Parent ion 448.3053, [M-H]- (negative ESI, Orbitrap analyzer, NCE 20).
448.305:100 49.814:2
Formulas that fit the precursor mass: C20H44N5O4P (-1.1 ppm), C26H43NO5 (-3.4 ppm), C27H41F2NO2 (+4.5 ppm); 14 CHNOPSFCl formulas within 5 ppm
Molecular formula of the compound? C26H43NO5
